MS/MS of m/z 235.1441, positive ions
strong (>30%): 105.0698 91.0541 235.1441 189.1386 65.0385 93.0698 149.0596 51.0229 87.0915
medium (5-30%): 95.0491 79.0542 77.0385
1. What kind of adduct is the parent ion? [M+H]+
2. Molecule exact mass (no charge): 234.1368
3. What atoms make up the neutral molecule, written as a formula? C13H18N2O2
4. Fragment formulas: 189.1386 C12H17N2+; 105.0698 C8H9+; 91.0541 C7H7+
5. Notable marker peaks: 91.0541 = benzyl/tropylium, 77.0385 = phenyl
6. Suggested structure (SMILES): Cc1cccc(C(C(=O)O)N2CCNCC2)c1
7. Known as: 2-(Piperazin-1-yl)-2-(m-tolyl)acetic acid
8. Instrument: Orbitrap ID-X, MSn scans merged into one pseudo-MS2
9. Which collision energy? stepped or merged NCE 20/30/40/60
